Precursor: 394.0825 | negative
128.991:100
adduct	[M-H]-
formula	C20H17ClF3NO2
fragments	128.991 C6H3ClF-
groups	amide; benzene ring; aryl fluoride; aryl chloride
smiles	c1(C2OCCC2NC(=O)C2CC2c2c(F)cccc2F)ccc(Cl)c(F)c1
instrument	Orbitrap ID-X
collision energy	NCE 60
